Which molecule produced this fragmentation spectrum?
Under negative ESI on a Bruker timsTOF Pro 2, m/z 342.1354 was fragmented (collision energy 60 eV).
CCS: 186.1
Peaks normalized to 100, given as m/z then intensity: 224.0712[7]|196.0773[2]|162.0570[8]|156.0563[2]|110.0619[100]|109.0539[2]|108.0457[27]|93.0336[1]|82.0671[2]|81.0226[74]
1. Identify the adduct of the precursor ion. [M-H]-
2. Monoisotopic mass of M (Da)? 343.1420
3. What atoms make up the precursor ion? C19H20NO5-
4. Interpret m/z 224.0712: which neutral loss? C5H10O3
5. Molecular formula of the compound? C19H21NO5
6. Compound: 2-methyl-5-{[(2-phenyloxan-3-yl)formamido]methyl}furan-3-carboxylic acid
7. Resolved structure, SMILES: Cc1oc(CNC(=O)C2CCCOC2c2ccccc2)cc1C(=O)O
